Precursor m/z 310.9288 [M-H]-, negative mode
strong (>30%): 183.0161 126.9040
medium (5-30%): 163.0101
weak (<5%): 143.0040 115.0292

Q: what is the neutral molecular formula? C8H4F3IN2
Parent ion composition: C8H3F3IN2-
Any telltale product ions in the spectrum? 126.9040 = iodide
Moieties: benzene ring; pyrazole; trifluoromethyl
Propose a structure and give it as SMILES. FC(F)(F)c1ccc2c(I)[nH]nc2c1
Which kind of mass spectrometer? Orbitrap ID-X
CE: 60% (normalized)
